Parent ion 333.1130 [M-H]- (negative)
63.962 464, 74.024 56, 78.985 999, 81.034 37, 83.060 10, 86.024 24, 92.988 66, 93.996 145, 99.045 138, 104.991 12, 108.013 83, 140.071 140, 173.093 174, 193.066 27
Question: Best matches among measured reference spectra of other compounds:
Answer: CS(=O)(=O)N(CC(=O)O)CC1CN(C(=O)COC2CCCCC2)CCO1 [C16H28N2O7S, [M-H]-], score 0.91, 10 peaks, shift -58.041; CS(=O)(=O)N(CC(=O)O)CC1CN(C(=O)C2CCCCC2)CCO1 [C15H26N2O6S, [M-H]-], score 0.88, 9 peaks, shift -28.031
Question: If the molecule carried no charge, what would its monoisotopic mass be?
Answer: 334.1199
Question: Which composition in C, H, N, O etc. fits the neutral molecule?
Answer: C13H22N2O6S
Question: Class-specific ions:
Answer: 74.024 = glycinate
Question: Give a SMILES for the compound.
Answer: CS(=O)(=O)N(CC(=O)O)CC1CN(C(=O)CC2CC2)CCO1
Question: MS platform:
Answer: Bruker timsTOF Pro 2
Question: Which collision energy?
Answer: 60 eV
Question: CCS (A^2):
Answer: 173.2
